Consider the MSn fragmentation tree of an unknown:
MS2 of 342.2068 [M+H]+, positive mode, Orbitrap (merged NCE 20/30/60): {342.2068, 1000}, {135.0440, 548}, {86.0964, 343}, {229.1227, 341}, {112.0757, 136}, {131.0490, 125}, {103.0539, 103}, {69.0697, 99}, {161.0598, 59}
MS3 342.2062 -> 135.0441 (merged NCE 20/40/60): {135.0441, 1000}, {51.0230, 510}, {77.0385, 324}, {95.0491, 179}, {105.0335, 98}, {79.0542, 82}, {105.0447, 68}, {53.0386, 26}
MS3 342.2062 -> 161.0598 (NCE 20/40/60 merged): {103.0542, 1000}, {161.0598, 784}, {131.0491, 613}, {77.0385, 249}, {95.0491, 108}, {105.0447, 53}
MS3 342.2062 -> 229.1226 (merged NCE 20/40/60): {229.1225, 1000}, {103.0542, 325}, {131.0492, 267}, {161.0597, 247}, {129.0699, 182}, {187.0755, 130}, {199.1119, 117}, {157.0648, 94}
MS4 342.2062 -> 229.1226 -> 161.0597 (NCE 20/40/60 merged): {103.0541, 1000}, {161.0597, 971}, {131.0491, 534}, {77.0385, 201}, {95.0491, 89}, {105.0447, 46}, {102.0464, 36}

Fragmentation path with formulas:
C21H28NO3+ -(C13H21NO)-> C8H7O2+
C21H28NO3+ -(C11H19NO)-> C10H9O2+
C21H28NO3+ -(C6H11NO)-> C15H17O2+ -(C5H8)-> C10H9O2+
FORMULA: C21H27NO3
SMILES: O=C(C=CCCCCC=Cc1ccc2c(c1)OCO2)N1CCCCC1
NAME: Pipernonaline
